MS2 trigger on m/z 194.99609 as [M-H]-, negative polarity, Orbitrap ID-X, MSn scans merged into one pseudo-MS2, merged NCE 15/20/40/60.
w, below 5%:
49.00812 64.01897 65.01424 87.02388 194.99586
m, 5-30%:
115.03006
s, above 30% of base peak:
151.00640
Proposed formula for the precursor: C8H4ClN2O2-
Neutral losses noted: CO2 (carbon dioxide) to 151.00640
Which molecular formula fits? C8H5ClN2O2
IHD? 7
Structural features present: carboxylic acid, benzene ring, pyrazole, aryl chloride
Any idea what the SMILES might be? O=C(O)c1n[nH]c2ccc(Cl)cc12
Which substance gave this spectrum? 5-chloro-1H-indazole-3-carboxylic Acid
